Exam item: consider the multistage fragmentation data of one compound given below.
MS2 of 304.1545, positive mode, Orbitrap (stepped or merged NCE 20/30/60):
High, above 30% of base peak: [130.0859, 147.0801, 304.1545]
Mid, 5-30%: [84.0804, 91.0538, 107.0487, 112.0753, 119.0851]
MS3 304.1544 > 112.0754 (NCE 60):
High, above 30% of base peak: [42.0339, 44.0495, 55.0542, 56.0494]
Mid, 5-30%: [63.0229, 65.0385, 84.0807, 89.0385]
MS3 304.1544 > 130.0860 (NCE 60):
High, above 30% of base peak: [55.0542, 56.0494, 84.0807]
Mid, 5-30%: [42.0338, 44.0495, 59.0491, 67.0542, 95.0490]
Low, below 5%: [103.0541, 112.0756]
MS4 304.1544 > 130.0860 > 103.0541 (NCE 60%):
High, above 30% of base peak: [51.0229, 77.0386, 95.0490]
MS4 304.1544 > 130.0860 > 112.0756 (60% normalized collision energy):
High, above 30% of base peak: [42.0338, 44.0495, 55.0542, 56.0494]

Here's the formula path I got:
C17H22NO4+ -(C11H12O3)-> C6H10NO+
C17H22NO4+ -(C11H10O2)-> C6H12NO2+ -(H2O)-> C6H10NO+
ADDUCT	[M+H]+
FORMULA	C17H21NO4
SMILES	C(=O)(C1CCCc2c(O)cccc21)N1CCCC(C(=O)O)C1
